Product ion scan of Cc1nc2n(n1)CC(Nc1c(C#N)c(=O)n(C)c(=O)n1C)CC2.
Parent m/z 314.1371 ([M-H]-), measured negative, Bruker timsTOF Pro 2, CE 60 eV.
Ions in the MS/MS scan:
mz 64.0066 intens 100 = C3N2-
mz 65.0143 intens 75 = C3HN2-
mz 65.9982 intens 25
mz 79.0297 intens 45 = C4H3N2-
mz 96.0567 intens 17 = C4H6N3-
mz 105.0451 intens 25
mz 108.0564 intens 16
mz 120.0569 intens 11 = C6H6N3-
mz 122.0356 intens 73
mz 146.0353 intens 18
mz 176.0466 intens 14
mz 177.0421 intens 55
mz 178.0608 intens 17
mz 179.0582 intens 83
mz 200.0945 intens 65
mz 203.0571 intens 13
